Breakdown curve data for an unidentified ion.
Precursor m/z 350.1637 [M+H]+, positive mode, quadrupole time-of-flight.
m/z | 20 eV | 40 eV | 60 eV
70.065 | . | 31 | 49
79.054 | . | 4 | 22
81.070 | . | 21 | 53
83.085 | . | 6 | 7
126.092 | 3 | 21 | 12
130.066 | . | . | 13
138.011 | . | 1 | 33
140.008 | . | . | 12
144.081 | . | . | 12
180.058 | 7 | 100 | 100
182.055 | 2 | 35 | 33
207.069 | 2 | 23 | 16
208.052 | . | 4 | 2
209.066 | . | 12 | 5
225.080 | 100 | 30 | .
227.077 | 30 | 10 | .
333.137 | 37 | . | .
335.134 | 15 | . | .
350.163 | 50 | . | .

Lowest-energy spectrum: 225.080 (C11H14ClN2O+) on top. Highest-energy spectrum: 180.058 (C10H11ClN+) on top.
Formula	C18H24ClN3O2
Smiles	C1CCC(C(=O)NC2CCCN(c3ccccc3Cl)C2=O)CC1N
